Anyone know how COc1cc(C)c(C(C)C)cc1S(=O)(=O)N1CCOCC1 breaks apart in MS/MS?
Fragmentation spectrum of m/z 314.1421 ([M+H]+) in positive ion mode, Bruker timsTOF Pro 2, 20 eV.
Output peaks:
86.0603 / 59 <C4H8NO+>
105.0705 / 22 <C8H9+>
121.0653 / 124 <C8H9O+>
133.1015 / 56 <C10H13+>
135.0812 / 27
163.1120 / 72 <C11H15O+>
164.1182 / 41 <C11H16O+>
179.1072 / 137
227.0742 / 1000 <C11H15O3S+>
229.0712 / 62
314.1425 / 301 <C15H24NO4S+>
Collision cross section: 171.2
